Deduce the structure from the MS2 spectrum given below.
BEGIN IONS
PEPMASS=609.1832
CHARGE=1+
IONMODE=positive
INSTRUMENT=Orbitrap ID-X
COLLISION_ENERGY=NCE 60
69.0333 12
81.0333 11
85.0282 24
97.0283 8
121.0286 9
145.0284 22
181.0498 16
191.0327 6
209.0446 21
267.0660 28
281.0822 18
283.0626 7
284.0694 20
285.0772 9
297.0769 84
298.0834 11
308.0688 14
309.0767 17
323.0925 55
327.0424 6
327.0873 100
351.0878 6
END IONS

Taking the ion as [M+H]+, the neutral mass is 609.1832 - 1.0073 = 608.1759 Da.
Tolerance 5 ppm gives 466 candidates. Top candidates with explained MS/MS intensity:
C32H31Cl2FN4O3 +0.3 ppm, 100%
C33H28F4N2O3S +0.4 ppm, 100%
C27H28ClF3N6O5 -0.4 ppm, 100%
C34H32F3O3PS -0.4 ppm, 100%
C28H32O15 +3.0 ppm, 98%
Result: C28H32O15 (+3.0 ppm, RDBE 13). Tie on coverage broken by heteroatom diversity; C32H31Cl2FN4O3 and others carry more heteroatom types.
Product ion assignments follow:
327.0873 C18H15O6+, loss of C10H18O9
323.0925 C19H15O5+, loss of C9H18O10
297.0769 C17H13O5+, loss of C11H20O10
267.0660 C16H11O4+, loss of C12H22O11
85.0282 C4H5O2+, loss of C24H28O13
Fragments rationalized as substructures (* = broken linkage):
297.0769 *C(*)c1c(OC)cc2oc(-c3ccc(O)cc3)cc(=O)c2c1O
Assigned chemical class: Phenylpropanoids and polyketides > Flavonoids > Flavonoid glycosides
What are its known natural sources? Ziziphus jujuba, Ziziphus spina-christi
Compound: Spinosin. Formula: C28H32O15. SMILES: c1c(OC)c(C2OC(CO)C(O)C(O)C2OC2OC(CO)C(O)C(O)C2O)c(O)c2c(=O)cc(-c3ccc(O)cc3)oc12.
Can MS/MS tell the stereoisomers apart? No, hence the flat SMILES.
